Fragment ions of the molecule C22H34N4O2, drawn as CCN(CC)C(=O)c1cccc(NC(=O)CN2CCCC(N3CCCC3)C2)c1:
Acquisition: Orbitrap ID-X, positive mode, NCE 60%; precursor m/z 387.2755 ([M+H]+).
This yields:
m/z 42.0337: 2 C2H4N+; 84.0804: 5 C5H10N+; 96.0805: 100 C6H10N+; 112.0754: 7 C6H10NO+; 124.0753: 6 C7H10NO+; 132.0444: 3 C8H6NO+; 146.0234: 5 C8H4NO2+; 189.0658: 6 C10H9N2O2+; 205.1333: 4 C12H17N2O+
